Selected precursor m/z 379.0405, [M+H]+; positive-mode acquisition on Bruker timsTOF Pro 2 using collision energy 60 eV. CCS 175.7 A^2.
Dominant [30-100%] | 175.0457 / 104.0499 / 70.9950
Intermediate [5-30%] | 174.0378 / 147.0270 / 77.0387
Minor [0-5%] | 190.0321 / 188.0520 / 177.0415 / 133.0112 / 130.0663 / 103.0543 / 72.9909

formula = C14H13F3N2O3S2
smiles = O=C(CS(=O)(=O)Cc1csc(-c2ccccc2)n1)NCC(F)(F)F
